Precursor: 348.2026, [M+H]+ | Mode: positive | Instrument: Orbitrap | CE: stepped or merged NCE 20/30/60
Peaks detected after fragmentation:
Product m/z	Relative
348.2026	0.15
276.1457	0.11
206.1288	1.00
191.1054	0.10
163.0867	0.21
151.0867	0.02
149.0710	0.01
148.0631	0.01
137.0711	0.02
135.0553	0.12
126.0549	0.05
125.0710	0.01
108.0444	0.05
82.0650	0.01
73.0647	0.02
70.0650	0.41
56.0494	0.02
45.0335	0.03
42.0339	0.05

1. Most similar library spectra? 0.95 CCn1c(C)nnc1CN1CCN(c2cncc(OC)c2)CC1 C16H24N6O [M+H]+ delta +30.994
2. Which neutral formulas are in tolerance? C13H29F3N3O2P (+1.1 ppm), C17H25N5O3 (-1.2 ppm), C17H28ClF2N3 (+3.9 ppm); 13 CHNOPSFCl formulas within 5 ppm
3. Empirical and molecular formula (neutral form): C17H25N5O3
4. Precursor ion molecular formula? C17H26N5O3+
5. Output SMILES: CCOC(C)c1noc(CN2CCN(c3cncc(OC)c3)CC2)n1
